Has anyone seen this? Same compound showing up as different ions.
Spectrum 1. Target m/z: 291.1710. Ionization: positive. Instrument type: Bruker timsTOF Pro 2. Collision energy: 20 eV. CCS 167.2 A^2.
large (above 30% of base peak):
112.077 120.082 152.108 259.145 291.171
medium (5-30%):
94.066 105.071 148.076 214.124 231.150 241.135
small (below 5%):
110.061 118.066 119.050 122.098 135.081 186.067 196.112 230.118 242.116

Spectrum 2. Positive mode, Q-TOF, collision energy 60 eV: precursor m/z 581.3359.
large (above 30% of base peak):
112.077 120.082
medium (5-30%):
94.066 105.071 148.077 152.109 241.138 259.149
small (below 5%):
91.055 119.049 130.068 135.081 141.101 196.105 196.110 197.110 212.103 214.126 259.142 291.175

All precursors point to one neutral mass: 290.1637 from 291.1710 as [M+H]+, 290.1643 from 581.3359 as [2M+H]+.
Question: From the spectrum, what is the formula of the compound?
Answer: C16H22N2O3
Question: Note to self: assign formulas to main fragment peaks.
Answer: from the [M+H]+ precursor, 259.145 C15H19N2O2+, 152.108 C9H14NO+, 120.082 C8H10N+, 112.077 C6H10NO+, 105.071 C8H9+
Question: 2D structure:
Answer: COCc1ccccc1CNC(=O)C1CC2OCCC2N1
Question: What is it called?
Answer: rac-(3aR,5R,6aR)-N-{[2-(methoxymethyl)phenyl]methyl}-hexahydro-2H-furo[3,2-b]pyrrole-5-carboxamide
